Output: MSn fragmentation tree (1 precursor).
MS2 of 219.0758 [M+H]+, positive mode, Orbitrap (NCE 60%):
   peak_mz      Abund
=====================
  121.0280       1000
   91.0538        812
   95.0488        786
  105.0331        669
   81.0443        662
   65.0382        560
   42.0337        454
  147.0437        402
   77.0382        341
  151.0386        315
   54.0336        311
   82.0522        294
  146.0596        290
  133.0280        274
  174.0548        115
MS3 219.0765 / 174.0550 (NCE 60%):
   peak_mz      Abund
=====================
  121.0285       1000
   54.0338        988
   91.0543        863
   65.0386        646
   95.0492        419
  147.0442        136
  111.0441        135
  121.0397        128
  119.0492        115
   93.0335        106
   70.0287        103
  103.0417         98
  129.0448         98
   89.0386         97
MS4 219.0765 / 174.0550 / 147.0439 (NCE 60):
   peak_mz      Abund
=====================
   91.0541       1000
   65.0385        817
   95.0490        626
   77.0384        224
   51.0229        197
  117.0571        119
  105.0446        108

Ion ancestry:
C11H11N2O3+, minus CH3NO gives C10H8NO2+, minus CHN gives C9H7O2+
What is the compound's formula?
C11H10N2O3
Report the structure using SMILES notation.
Cn1cc(Oc2ccccc2C(=O)O)cn1
